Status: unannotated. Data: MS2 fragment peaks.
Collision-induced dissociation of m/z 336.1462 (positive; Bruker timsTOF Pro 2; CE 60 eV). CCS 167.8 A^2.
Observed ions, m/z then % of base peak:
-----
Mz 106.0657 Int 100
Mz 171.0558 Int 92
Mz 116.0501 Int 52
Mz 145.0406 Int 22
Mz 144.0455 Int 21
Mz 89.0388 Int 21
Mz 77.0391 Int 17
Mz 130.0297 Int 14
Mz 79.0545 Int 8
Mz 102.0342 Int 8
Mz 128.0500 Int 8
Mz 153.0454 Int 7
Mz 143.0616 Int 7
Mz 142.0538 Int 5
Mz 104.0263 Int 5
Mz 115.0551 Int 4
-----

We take [M+H]+, so the intact neutral weighs 336.1462 - 1.0073 = 335.1389 Da.
formula_candidates=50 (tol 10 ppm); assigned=C18H17N5O2; error=+2.1 ppm; rdbe=13
Explaining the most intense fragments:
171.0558 C10H7N2O+, loss of C8H11N3O
145.0406 C8H5N2O+, loss of C10H13N3O
130.0297 C8H4NO+, loss of C10H14N4O
116.0501 C8H6N+, loss of C10H12N4O2
106.0657 C7H8N+, loss of C11H10N4O2
102.0342 C7H4N+, loss of C11H14N4O2
89.0388 C7H5+, loss of C11H13N5O2
79.0545 C6H7+, loss of C12H11N5O2
77.0391 C6H5+, loss of C12H13N5O2; phenyl
Explained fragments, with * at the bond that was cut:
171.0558 *C(=O)c1ccccc1-n1cccn1
89.0388 *Cc1ccc(*)cc1
The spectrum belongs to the C18H17N5O2 compound NC(=O)Nc1ccc(CNC(=O)c2ccccc2-n2cccn2)cc1.
